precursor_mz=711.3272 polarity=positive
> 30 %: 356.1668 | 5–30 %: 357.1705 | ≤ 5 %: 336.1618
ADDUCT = [2M+H]+
FORMULA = C18H23F2NO4
FRAGMENTS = 356.1668 C18H24F2NO4+
RDBE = 7
INSTRUMENT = Bruker timsTOF Pro 2
COLLISION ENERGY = 20 eV
CCS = 256.4
